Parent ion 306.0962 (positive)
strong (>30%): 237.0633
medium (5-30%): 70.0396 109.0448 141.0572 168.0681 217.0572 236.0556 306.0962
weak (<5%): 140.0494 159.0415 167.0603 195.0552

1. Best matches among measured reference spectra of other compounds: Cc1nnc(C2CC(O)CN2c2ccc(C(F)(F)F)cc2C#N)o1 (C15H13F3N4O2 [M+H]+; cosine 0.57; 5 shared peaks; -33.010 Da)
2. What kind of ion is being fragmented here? [M+H]+
3. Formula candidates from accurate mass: C9H16N5O5P (+0.1 ppm), C14H10F3N5 (+0.3 ppm), C8H20FN3O4S2 (+3.3 ppm), C13H14F3NO4 (+4.7 ppm); 21 CHNOPSFCl formulas within 5 ppm
4. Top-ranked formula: C14H10F3N5
5. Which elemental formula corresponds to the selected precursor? C14H11F3N5+
6. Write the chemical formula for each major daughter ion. 237.0633 C12H8F3N2+; 236.0556 C12H7F3N2+; 217.0572 C12H7F2N2+; 109.0448 C7H6F+; 70.0396 C2H4N3+
7. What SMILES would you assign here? FC(F)(F)c1cccc(-n2cccc2C=Nn2cnnc2)c1
8. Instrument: Orbitrap ID-X, MSn scans merged into one pseudo-MS2
9. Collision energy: merged NCE 15/20/40/60
